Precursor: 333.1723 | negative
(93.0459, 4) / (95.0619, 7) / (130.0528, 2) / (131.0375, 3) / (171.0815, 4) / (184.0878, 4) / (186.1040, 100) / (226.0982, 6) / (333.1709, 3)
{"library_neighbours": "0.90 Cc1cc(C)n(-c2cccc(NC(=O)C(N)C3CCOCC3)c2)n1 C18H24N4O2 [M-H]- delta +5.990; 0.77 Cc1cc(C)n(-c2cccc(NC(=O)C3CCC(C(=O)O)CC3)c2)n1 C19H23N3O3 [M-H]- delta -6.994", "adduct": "[M-H]-", "formula": "C20H22N4O", "groups": "amide; benzene ring; pyridine; pyrazole", "smiles": "c1ccc(NC(=O)CC(C)c2ccncc2)cc1-n1nc(C)cc1C", "instrument": "Bruker timsTOF Pro 2", "collision_energy": "40 eV", "ccs": "193.0"}
